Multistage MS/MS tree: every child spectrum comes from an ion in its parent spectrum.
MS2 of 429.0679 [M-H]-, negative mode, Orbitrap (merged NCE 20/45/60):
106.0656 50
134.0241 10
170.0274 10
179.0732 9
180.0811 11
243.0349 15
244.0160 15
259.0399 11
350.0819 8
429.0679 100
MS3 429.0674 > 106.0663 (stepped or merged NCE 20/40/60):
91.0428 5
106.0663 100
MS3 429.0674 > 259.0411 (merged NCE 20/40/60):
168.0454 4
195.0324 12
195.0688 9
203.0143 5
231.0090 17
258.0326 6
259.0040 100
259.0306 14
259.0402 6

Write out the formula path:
C21H18ClN2O4S- -(C14H10ClNO4S)-> C7H8N-
formula	C21H19ClN2O4S
smiles	COc1ccc(NC(=O)c2ccc(Cl)c(S(=O)(=O)Nc3cccc(C)c3)c2)cc1
name	4-chloro-N-(4-methoxyphenyl)-3-(3-toluidinosulfonyl)benzamide
